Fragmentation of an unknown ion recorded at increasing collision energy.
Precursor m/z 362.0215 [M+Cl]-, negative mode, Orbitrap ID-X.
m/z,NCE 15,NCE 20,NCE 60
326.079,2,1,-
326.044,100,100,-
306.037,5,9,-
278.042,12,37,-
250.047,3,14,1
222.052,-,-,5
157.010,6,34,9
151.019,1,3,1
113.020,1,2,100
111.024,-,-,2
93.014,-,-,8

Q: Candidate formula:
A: C15H9F4NO3
Q: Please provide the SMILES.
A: O=C(COC(=O)c1ccc(F)cc1F)Nc1cc(F)cc(F)c1
